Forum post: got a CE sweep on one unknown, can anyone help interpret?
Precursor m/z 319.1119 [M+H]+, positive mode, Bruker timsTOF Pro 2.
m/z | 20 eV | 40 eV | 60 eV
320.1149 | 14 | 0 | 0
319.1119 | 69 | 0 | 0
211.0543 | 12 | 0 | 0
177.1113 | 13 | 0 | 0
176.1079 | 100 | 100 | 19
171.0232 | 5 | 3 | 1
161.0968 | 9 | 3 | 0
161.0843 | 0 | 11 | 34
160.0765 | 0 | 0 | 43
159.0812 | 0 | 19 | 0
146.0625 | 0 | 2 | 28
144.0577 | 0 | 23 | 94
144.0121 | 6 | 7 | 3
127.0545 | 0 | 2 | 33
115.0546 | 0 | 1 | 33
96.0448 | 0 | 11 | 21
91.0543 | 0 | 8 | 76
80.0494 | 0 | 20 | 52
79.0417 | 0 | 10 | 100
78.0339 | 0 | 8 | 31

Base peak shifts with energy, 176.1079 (C11H14NO+) first, then 79.0417 (C5H5N+) at the top of the ramp.
Fragments	211.0543 C9H11N2O2S+, 176.1079 C11H14NO+, 161.0843 C10H11NO+, 160.0765 C10H10NO+, 159.0812 C11H11O+, 144.0577 C10H8O+, 127.0545 C10H7+, 115.0546 C9H7+
Formula	C16H18N2O3S
Smiles	COc1ccccc1C1CCN(S(=O)(=O)c2cccnc2)C1
